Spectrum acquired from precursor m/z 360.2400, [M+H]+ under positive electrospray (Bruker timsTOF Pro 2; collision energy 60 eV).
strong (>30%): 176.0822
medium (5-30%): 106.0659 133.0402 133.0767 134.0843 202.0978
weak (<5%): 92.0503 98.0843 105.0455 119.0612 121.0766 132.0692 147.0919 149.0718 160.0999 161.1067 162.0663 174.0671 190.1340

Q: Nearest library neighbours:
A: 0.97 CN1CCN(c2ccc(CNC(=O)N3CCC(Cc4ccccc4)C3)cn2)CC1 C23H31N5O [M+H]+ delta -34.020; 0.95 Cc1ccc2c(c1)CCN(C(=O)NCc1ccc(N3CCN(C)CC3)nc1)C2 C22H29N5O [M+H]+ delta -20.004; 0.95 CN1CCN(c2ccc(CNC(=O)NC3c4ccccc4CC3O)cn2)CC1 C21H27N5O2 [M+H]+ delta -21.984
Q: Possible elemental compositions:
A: C19H29N5O2 (+1.7 ppm), C14H30ClN9 (+4.0 ppm), C13H31F2N5O4 (-4.7 ppm), C14H27F2N9 (-8.4 ppm); 20 CHNOPSFCl formulas within 10 ppm
Q: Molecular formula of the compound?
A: C19H29N5O2
Q: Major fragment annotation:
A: 202.0978 C11H12N3O+; 176.0822 C9H10N3O+; 134.0843 C8H10N2+; 133.0767 C8H9N2+; 133.0402 C7H5N2O+
Q: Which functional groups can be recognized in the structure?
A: tertiary amine; urea; pyridine; piperazine; pyrrolidine
Q: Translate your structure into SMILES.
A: CN1CCN(c2ccc(CNC(=O)N3CCC4(CCOC4)C3)cn2)CC1
